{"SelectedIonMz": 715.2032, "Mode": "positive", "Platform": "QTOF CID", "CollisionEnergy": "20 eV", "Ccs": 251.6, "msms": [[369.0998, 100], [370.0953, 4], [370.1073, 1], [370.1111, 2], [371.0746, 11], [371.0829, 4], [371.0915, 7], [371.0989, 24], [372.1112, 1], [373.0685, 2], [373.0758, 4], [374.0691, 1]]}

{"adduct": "[2M+Na]+", "neutral_mass": "346.1084", "formula": "C18H19ClN2O3"}
